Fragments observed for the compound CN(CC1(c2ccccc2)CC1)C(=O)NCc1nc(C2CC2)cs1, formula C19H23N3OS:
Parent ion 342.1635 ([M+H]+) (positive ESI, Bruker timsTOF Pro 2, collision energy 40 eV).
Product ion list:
Peak m/z,Intensity (%),Ion
188.1073,6,C12H14NO+
181.0433,13,C8H9N2OS+
138.0377,100,C7H8NS+
131.0859,43,C10H11+
129.0702,5,C10H9+
111.0265,5,
103.0547,20,C8H7+
98.0186,7,
97.0110,6,
91.0546,18,C7H7+
